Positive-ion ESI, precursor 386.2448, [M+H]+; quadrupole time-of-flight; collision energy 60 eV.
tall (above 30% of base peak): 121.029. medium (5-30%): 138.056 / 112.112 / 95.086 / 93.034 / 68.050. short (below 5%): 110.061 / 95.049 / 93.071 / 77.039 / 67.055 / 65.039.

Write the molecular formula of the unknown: C22H31N3O3. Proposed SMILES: c1(C(=O)NCC2(N(C)C)CCCCC2)ccc(OCc2c(C)noc2C)cc1.
